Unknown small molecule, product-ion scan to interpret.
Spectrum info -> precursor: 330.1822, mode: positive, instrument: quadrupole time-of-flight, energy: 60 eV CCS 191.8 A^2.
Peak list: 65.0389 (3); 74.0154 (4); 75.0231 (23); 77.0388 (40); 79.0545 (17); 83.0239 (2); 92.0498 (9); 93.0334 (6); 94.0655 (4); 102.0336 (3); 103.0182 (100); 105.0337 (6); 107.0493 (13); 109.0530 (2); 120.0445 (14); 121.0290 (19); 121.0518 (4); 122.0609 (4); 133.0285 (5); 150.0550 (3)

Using [M+H]+, the arithmetic 330.1822 - 1.0073 gives 329.1749 Da for M.
Accurate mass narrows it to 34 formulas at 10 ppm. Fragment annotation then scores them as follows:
C11H23N9OS +0.9 ppm, 100%
C18H23N3O3 +3.0 ppm, 100%
C12H24N7O2P +6.1 ppm, 100%
Tied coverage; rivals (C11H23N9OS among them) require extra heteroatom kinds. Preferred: C18H23N3O3, +3.0 ppm, RDBE 9.
Formulas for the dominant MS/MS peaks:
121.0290 C7H5O2+, loss of C11H19N3O
120.0445 C7H6NO+, loss of C11H18N2O2
107.0493 C7H7O+, loss of C11H17N3O2
103.0182 C7H3O+, loss of C11H21N3O2
79.0545 C6H7+, loss of C12H17N3O3
77.0388 C6H5+, loss of C12H19N3O3; phenyl
75.0231 C6H3+, loss of C12H21N3O3
The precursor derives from N-cyclopentyl-4-{[3-(propan-2-yl)-1,2,4-oxadiazol-5-yl]methoxy}benzamide (C18H23N3O3), SMILES CC(C)c1noc(COc2ccc(C(=O)NC3CCCC3)cc2)n1.
